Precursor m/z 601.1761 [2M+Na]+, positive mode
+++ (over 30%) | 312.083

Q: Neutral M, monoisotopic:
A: 289.0926
Q: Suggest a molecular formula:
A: C13H14F3NO3
Q: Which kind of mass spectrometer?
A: Bruker timsTOF Pro 2
Q: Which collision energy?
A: 20 eV
Q: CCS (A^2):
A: 237.3
